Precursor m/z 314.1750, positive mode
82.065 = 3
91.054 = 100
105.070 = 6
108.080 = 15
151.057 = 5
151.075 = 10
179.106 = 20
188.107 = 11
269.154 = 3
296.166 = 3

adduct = [M+H]+
candidate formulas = C19H23NO3 (-0.2 ppm), C10H25FN5O3P (-0.6 ppm), C13H24N5O2P (+3.1 ppm), C12H20FN7O2 (+4.7 ppm); 15 CHNOPSFCl formulas within 5 ppm
formula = C19H23NO3
rdbe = 9
smiles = CC(C)c1ccc(OCC(=O)NCCOc2ccccc2)cc1
instrument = Orbitrap ID-X
collision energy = NCE 30%
